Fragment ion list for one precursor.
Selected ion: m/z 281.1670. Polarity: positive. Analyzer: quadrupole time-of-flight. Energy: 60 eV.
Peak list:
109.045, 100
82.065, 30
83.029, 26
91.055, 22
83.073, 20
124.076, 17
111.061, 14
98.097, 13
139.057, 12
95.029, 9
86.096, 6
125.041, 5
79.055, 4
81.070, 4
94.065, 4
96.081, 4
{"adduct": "[M+H]+", "formula": "C15H21FN2O2", "smiles": "c1(F)ccc(C)cc1OCC(=O)NC1CCNC1(C)C"}
